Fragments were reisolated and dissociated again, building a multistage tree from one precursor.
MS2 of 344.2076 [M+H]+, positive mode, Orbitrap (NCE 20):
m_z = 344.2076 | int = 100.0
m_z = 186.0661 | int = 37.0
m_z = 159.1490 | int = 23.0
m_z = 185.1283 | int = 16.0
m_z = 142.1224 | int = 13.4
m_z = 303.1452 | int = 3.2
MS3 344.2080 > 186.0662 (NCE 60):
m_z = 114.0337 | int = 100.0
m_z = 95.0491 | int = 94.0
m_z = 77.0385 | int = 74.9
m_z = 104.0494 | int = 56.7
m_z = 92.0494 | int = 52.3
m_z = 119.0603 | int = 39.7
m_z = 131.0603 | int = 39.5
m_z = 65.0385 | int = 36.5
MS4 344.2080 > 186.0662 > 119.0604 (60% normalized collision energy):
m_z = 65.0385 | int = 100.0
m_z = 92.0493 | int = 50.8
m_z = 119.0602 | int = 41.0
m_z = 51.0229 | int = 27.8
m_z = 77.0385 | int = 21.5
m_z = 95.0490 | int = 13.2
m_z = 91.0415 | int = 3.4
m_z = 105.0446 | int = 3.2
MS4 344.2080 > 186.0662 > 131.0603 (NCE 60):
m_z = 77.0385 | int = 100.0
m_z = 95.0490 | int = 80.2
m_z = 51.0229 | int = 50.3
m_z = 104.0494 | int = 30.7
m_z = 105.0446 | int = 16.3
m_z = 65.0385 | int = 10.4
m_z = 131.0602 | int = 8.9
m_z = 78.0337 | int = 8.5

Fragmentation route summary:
C18H26N5O2+ -(C8H18N2O)-> C10H8N3O+ -(C3HNO)-> C7H7N2+
C18H26N5O2+ -(C8H18N2O)-> C10H8N3O+ -(C2HNO)-> C8H7N2+
Write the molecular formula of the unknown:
C18H25N5O2
SMILES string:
COCCN1CCC(NC(=O)c2cnn(-c3ccccc3)c2N)CC1
